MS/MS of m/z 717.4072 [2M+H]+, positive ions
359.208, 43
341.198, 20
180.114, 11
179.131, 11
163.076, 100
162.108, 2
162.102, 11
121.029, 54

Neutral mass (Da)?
358.2005
Write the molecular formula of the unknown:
C19H26N4O3
Key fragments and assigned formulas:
359.208 C19H27N4O3+; 341.198 C19H25N4O2+; 180.114 C9H14N3O+; 179.131 C9H15N4+; 163.076 C10H11O2+; 162.102 C9H12N3+; 121.029 C7H5O2+
SMILES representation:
CC(C)Oc1ccc(C(=O)NCC2CC(c3nncn3C)CC2O)cc1
Instrument:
Bruker timsTOF Pro 2
CE:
60 eV
Collision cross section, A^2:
266.9
